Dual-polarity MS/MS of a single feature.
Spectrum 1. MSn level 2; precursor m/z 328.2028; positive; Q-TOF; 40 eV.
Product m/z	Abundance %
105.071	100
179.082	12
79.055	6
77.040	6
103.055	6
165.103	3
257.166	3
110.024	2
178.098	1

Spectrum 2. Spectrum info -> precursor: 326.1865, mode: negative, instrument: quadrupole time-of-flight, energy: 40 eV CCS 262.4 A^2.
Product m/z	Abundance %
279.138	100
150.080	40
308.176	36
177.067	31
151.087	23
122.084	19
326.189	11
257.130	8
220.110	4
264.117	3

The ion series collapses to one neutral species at 327.1955 from 328.2028 as [M+H]+; 327.1938 from 326.1865 as [M-H]-.
FORMULA	C19H25N3O2
FRAGMENTS	from the [M-H]- precursor, 308.176 C19H22N3O-; 177.067 C9H9N2O2-; 151.087 C8H11N2O-; 150.080 C8H10N2O-; 122.084 C7H10N2-
SMILES	CCN(Cc1cccc(C)c1)C(=O)c1c(C)nc(C(C)C)[nH]c1=O
NAME	N-ethyl-4-methyl-N-[(3-methylphenyl)methyl]-6-oxo-2-(propan-2-yl)-1,6-dihydropyrimidine-5-carboxamide
